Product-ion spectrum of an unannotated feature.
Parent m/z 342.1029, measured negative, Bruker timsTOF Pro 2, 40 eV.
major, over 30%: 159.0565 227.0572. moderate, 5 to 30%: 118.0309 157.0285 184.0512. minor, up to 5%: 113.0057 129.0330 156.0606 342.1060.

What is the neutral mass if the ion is [M-H]-? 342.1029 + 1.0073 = 343.1102 Da.
Formula: C16H17N5O2S, -0.3 ppm, RDBE 11 (one of 66 candidates at 10 ppm).
Sub-formulas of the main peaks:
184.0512 C10H6N3O-, loss of C6H10N2OS
159.0565 C9H7N2O-, loss of C7H9N3OS
156.0606 C6H10N3S-, loss of C10H6N2O2
The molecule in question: 3-(2-hydroxyphenyl)-N-[5-(2-methylpropyl)-1,3,4-thiadiazol-2-yl]-1H-pyrazole-5-carboxamide (C16H17N5O2S), SMILES CC(C)Cc1nnc(NC(=O)c2cc(-c3ccccc3O)n[nH]2)s1.
